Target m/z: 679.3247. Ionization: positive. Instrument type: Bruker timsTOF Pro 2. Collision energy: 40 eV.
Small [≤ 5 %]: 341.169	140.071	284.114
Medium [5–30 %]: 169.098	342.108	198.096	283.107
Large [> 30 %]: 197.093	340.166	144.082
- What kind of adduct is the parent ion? [2M+H]+
- Uncharged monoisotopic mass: 339.1583
- Formula: C19H21N3O3
- What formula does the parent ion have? C38H43N6O6+
- Which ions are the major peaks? 340.166 C19H22N3O3+, 197.093 C9H13N2O3+, 144.082 C10H10N+
- Does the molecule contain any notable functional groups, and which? amide, lactam, benzene ring
- Which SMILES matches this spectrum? CCN1CC(C(=O)NCC(=O)Nc2cccc3ccccc23)CC1=O
- Can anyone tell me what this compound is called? 2-[(1-ethyl-5-oxopyrrolidin-3-yl)formamido]-N-(naphthalen-1-yl)acetamide
